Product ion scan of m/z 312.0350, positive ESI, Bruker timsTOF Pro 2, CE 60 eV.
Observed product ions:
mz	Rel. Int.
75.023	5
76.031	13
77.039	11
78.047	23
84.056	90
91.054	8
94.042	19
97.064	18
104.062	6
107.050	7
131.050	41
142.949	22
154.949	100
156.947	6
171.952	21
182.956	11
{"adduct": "[M+H]+", "precursor_ion": "C12H15BrN3O2+", "diagnostic_ions": "77.039 = phenyl", "formula": "C12H14BrN3O2", "rdbe": "7", "groups": "alcohol; benzene ring; aryl bromide", "smiles": "Cc1cn(CC(O)COc2ccc(Br)cc2)nn1", "name": "1-(4-bromophenoxy)-3-(4-methyl-1H-1,2,3-triazol-1-yl)propan-2-ol"}
